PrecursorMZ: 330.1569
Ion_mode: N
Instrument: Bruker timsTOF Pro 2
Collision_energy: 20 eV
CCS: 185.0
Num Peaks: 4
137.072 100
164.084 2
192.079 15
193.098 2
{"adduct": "[M-H]-", "neutral_mass": "331.1644", "candidate_formulas": "C16H21N5O3 (-0.8 ppm), C15H25NO7 (+3.2 ppm), C13H22FN5O4 (-4.2 ppm), C13H28ClF2N3S (-5.7 ppm); 35 CHNOPSFCl formulas within 10 ppm", "formula": "C16H21N5O3", "precursor_ion": "C16H20N5O3-", "fragments": "192.079 C9H10N3O2-; 137.072 C7H9N2O-", "groups": "urea, pyridine, pyrrolidine", "smiles": "O(c1cccnc1N(C)C)C1CCN(C(=O)Nc2nocc2C)C1"}
